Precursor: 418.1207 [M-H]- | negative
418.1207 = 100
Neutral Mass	419.1293
Candidate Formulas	C20H19F2N3O5 (-3.1 ppm), C12H21ClF3N7O4 (-3.8 ppm), C20H18N7O2P (+4.8 ppm), C16H31Cl2NO5S (-4.8 ppm); 97 CHNOPSFCl formulas within 5 ppm
Formula	C20H19F2N3O5
Instrument	Orbitrap ID-X
Collision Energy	NCE 20
